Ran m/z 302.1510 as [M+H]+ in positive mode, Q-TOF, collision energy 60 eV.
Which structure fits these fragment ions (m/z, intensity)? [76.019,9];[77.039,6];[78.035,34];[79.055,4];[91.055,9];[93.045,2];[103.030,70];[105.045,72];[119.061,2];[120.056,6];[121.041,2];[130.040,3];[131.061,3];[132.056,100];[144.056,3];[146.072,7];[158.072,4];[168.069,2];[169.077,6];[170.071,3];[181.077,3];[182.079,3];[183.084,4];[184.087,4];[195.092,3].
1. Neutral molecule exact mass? 301.1426
2. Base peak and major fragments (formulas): 132.056 C7H6N3+; 105.045 C6H5N2+; 103.030 C6H3N2+; 78.035 C5H4N+; 76.019 C5H2N+
3. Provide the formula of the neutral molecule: C16H19N3O3
4. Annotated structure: C1CC(C2CCN(c3ncccc3C#N)CC2)OC1C(=O)O
